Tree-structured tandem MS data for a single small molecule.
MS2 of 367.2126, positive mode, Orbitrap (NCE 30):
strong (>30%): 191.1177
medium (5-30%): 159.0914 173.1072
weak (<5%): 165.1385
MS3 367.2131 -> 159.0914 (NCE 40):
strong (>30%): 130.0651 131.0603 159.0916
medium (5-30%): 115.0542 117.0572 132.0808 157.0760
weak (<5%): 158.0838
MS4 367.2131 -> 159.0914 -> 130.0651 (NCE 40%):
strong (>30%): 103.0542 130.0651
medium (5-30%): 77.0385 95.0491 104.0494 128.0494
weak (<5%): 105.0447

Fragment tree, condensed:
C21H27N4O2+ -(C11H16N2O2)-> C10H11N2+ -(CH3N)-> C9H8N+
1. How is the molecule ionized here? [M+H]+
2. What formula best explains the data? C21H26N4O2
3. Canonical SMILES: C1CCCC(c2nn(C)cc2C(=O)NCCC2C(=O)Nc3ccccc32)C1
